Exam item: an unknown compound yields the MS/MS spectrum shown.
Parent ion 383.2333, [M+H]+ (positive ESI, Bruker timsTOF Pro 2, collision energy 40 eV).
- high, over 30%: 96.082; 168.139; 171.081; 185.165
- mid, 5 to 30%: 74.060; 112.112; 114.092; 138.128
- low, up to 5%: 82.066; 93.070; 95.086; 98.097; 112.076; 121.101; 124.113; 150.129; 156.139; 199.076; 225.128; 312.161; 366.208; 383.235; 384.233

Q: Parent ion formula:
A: C23H31N2O3+
Q: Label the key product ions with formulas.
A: 185.165 C10H21N2O+; 171.081 C12H11O+; 168.139 C10H18NO+; 114.092 C6H12NO+; 96.082 C6H10N+
Q: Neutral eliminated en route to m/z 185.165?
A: C13H10O2
Q: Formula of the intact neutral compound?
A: C23H30N2O3
Q: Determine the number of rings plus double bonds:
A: 10
Q: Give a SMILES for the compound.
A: COc1ccc2cccc(CC(=O)N3CCC(C4CC(N)CCO4)CC3)c2c1
